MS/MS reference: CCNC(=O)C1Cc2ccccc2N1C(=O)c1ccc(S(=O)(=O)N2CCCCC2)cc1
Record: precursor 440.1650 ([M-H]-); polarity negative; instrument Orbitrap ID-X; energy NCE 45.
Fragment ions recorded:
<MZ>144.045 215.081 148.043 116.050 224.074 141.001 440.164 64.970 187.087 295.111 292.121 369.127 63.962 139.993 41.998</MZ>
<rel_int>100 89 77 62 44 43 36 20 20 16 13 13 12 11 6</rel_int>
<ion>"" "C12H11N2O2-" "C5H10NO2S-" "C8H6N-" "C11H14NO2S-" "C6H5O2S-" "C23H26N3O4S-" "HO2S-" "C11H11N2O-" "C14H19N2O3S-" "C18H16N2O2-" "C20H21N2O3S-" "O2S-" "" "CNO-"</ion>
